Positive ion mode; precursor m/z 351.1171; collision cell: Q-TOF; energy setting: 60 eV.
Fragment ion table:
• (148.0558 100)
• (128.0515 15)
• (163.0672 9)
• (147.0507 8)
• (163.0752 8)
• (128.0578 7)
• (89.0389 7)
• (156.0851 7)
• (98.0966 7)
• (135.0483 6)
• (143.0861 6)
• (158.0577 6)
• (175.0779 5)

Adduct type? [M+H]+
Precursor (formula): C17H20FN2O3S+
Key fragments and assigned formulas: 148.0558 C9H7FN+, 143.0861 C11H11+, 98.0966 C6H12N+, 89.0389 C7H5+
Which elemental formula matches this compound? C17H19FN2O3S
Please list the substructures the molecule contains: aniline nitrogen, sulfonamide, benzene ring, aryl fluoride
Please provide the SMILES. Cc1cc(CS(=O)(=O)N2CC3(CCCC3)c3cccc(F)c32)no1
